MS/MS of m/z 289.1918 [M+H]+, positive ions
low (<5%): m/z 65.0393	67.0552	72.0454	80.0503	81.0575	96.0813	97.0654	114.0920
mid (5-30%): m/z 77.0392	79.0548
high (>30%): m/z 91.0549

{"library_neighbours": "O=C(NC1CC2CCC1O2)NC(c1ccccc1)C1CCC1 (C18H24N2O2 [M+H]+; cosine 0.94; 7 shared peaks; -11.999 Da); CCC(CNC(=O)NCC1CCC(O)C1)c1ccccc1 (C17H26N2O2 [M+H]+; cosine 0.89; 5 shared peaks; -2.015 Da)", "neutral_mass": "288.1838", "candidate_formulas": "C17H24N2O2 (+2.6 ppm), C14H28N2O2S (-9.1 ppm), C12H22F2N6 (-10.0 ppm); 11 CHNOPSFCl formulas within 10 ppm", "formula": "C17H24N2O2", "rdbe": "7", "smiles": "CCCC(NC(=O)NC1CC2CCC1O2)c1ccccc1", "instrument": "Bruker timsTOF Pro 2", "collision_energy": "60 eV", "ccs": "170.5"}
